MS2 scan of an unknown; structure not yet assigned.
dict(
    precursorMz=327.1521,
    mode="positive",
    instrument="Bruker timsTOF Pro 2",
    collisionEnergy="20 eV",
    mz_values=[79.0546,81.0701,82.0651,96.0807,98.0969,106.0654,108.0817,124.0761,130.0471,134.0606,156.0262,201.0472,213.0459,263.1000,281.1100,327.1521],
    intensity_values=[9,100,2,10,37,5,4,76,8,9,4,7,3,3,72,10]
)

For [M+H]+ the neutral molecule weighs 327.1521 - 1.0073 = 326.1448.
Accurate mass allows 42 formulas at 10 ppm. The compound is C16H20F2N2O3 (+1.9 ppm, 7 rings plus double bonds).
Fragment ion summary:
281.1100 C14H15F2N2O2+, loss of ethanol (C2H6O)
130.0471 C6H6F2N+, loss of C10H15NO3
124.0761 C7H10NO+, loss of C9H11F2NO2
98.0969 C6H12N+, loss of C10H9F2NO3
96.0807 C6H10N+, loss of C10H11F2NO3
81.0701 C6H9+, loss of C10H12F2N2O3
79.0546 C6H7+, loss of C10H14F2N2O3
The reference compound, CCOC1CC(NC(=O)C(=O)Nc2cc(F)cc(F)c2)C1(C)C, has the formula C16H20F2N2O3.
